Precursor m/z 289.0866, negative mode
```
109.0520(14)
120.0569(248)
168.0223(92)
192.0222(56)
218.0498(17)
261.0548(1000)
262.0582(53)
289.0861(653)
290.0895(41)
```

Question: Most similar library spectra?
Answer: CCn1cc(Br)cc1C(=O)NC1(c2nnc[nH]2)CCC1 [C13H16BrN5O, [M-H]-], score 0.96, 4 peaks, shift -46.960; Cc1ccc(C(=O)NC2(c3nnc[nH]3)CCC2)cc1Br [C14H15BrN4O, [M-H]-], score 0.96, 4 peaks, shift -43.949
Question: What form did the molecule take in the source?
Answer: [M-H]-
Question: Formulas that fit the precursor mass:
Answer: C14H15ClN4O (+1.5 ppm), C14H14F4O2 (+3.0 ppm), C8H19FN2O6S (-3.1 ppm), C17H11FN4 (-10.0 ppm); 50 CHNOPSFCl formulas within 10 ppm
Question: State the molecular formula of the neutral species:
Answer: C14H15ClN4O
Question: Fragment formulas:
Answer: 261.0548 C12H10ClN4O-, 192.0222 C10H7ClNO-, 168.0223 C8H7ClNO-, 120.0569 C6H6N3-
Question: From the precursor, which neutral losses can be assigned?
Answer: C2H4 (ethylene) to 261.0548
Question: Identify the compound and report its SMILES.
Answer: Cc1cc(Cl)ccc1C(=O)NC1(c2nnc[nH]2)CCC1
Question: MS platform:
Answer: Bruker timsTOF Pro 2
Question: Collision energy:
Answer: 20 eV
Question: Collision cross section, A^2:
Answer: 170.3
